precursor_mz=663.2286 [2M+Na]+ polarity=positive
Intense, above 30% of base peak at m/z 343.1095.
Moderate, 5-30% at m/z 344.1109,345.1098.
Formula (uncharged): C16H20N2O3S. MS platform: Bruker timsTOF Pro 2. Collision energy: 40 eV. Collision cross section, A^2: 256.2.
